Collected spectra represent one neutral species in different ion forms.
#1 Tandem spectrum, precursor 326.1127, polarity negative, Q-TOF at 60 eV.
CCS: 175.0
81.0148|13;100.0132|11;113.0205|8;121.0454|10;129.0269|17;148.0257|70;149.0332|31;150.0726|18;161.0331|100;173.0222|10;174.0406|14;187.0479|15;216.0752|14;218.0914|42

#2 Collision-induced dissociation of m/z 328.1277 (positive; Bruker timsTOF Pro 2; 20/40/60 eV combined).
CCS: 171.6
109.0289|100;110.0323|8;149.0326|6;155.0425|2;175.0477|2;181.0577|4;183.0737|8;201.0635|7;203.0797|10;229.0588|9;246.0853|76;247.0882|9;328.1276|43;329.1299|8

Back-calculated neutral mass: 327.1200 from 326.1127 as [M-H]-; 327.1204 from 328.1277 as [M+H]+.
1. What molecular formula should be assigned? C15H16F3N3O2
2. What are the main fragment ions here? from the [M+H]+ precursor, 246.0853 C10H11F3N3O+, 229.0588 C10H8F3N2O+, 203.0797 C9H10F3N2+, 201.0635 C9H8F3N2+, 109.0289 C6H5O2+
3. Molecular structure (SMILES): Cc1ccc(C(=O)N2CCCC(c3cc(C(F)(F)F)[nH]n3)C2)o1
